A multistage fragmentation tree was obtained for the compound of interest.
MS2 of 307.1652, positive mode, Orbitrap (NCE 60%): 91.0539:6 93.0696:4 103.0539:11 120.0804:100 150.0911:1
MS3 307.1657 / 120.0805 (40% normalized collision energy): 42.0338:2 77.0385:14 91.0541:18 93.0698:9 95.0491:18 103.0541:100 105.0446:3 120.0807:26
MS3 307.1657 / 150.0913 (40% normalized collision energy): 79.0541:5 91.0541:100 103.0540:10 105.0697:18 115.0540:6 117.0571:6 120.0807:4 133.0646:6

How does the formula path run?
C16H23N2O4+, minus C8H13NO4 gives C8H10N+
C16H23N2O4+, minus C7H11NO3 gives C9H12NO+
ADDUCT	[M+H]+
FORMULA	C16H22N2O4
SMILES	NC(=O)C(O)C(Cc1ccccc1)NC(=O)OC1CCCC1
